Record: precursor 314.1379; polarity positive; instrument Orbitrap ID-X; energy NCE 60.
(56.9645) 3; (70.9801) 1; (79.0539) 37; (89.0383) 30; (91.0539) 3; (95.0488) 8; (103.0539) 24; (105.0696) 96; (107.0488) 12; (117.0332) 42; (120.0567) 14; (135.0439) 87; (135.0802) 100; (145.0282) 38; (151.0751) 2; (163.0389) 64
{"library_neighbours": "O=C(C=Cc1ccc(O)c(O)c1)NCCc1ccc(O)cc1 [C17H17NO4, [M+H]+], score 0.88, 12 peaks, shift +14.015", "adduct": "[M+H]+", "formula": "C18H19NO4", "diagnostic_ions": "163.0389 = caffeoyl acylium; 107.0488 = hydroxybenzyl", "rdbe": "10", "class": "Phenols", "name": "N-Caffeoyl O-methyltyramine", "smiles": "COc1ccc(CCNC(=O)C=Cc2ccc(O)c(O)c2)cc1"}
